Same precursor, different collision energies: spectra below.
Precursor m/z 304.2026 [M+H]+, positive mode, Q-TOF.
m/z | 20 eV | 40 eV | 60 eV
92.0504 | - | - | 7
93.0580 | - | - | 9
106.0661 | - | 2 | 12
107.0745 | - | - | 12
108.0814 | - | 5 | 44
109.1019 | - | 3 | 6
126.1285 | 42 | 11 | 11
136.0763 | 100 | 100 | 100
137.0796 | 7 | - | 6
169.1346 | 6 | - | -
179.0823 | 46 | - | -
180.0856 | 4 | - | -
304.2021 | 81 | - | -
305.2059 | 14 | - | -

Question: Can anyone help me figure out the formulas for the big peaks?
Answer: 179.0823 C9H11N2O2+; 136.0763 C8H10NO+; 126.1285 C8H16N+; 108.0814 C7H10N+; 107.0745 C7H9N+; 106.0661 C7H8N+
Question: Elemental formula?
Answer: C17H25N3O2
Question: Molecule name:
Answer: N-[(1,6-dimethyl-2-oxo-1,2-dihydropyridin-3-yl)methyl]-3-azabicyclo[3.3.1]nonane-3-carboxamide
Question: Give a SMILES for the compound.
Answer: Cc1ccc(CNC(=O)N2CC3CCCC(C3)C2)c(=O)n1C
